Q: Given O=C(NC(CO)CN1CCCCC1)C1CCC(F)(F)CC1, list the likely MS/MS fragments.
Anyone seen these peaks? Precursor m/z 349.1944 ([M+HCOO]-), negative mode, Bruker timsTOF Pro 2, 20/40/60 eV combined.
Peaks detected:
# small peaks (<5%)
183.1138 [C9H15N2O2-], 349.1924
# mid-size peaks (5-30%)
283.1829 [C15H24FN2O2-], 263.1764 [C15H23N2O2-], 261.1611
# big peaks (>30%)
303.1895 [C15H25F2N2O2-]
